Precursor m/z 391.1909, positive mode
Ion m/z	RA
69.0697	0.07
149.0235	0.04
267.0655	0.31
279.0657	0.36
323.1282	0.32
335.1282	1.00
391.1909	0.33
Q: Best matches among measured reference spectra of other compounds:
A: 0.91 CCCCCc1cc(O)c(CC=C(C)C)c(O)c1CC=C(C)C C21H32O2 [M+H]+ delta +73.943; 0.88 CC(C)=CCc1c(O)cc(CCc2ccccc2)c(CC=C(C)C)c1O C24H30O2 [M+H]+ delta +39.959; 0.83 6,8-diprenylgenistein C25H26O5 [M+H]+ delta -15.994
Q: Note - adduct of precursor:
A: [M+H]+
Q: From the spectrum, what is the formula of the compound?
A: C25H26O4
Q: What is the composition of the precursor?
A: C25H27O4+
Q: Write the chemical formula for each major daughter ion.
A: 335.1282 C21H19O4+, 323.1282 C20H19O4+, 279.0657 C17H11O4+, 267.0655 C16H11O4+, 69.0697 C5H9+
Q: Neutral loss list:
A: C4H8 (butene) to 335.1282; C5H8 (isoprene (C5H8)) to 323.1282
Q: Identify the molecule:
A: Erysubin f
Q: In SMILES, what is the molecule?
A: O=c1c(-c2ccc(O)c(CC=C(C)C)c2)coc2c(CC=C(C)C)c(O)ccc12
Q: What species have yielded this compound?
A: Erythrina poeppigiana, Erythrina variegata, among others
Q: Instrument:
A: Orbitrap ID-X
Q: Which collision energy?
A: 30% (normalized)
